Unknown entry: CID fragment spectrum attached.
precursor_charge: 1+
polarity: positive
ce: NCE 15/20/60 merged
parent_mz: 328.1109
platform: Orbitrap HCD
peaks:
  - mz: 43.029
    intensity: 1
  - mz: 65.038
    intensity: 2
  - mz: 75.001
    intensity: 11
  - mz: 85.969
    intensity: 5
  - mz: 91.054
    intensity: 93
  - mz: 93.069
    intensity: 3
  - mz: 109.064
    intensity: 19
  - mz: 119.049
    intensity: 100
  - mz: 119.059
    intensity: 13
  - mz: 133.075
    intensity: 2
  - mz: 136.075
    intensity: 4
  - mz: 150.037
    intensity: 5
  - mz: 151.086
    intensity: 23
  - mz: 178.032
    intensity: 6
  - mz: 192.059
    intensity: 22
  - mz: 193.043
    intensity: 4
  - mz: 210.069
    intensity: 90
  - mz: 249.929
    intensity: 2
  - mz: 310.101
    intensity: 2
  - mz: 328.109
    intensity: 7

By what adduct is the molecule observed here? [M+H]+. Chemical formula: C17H17N3O2S. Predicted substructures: amide, benzene ring. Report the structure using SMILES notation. Cc1cccc(C(=O)NC(=S)NNC(=O)Cc2ccccc2)c1.
